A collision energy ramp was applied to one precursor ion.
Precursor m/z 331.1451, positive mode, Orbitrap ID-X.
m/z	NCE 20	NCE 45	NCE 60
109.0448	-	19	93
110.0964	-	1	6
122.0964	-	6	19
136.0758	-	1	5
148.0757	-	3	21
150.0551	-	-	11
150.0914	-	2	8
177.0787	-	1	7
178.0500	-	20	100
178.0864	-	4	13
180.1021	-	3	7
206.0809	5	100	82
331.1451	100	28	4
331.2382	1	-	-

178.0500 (C9H8NO3+) becomes the base peak at high energy, while 331.1451 (C18H20FN2O3+) holds that role at low energy.
{"adduct": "[M+H]+", "formula": "C18H19FN2O3", "smiles": "COc1cc(=O)n2c(c1C(=O)NCc1ccc(F)cc1)CCCC2"}
